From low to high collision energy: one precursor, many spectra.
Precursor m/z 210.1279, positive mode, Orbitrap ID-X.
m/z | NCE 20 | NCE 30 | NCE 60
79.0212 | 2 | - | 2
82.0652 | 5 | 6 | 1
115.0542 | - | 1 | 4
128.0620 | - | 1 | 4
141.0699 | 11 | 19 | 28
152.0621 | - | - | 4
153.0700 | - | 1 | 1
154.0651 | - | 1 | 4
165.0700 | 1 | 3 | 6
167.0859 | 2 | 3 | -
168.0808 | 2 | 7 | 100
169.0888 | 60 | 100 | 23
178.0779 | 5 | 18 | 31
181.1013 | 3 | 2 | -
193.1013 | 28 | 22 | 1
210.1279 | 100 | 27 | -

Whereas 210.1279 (C15H16N+) is the most intense fragment under gentle conditions, 168.0808 (C12H10N+) prevails under harsh ones.
Precursor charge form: [M+H]+
For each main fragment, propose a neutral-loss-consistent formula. 193.1013 C15H13+; 178.0779 C14H10+; 169.0888 C12H11N+; 168.0808 C12H10N+; 141.0699 C11H9+
Determine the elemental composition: C15H15N
Deduced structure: c1ccc2cc(C34CNCC3C4)ccc2c1
So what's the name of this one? Centanafadine
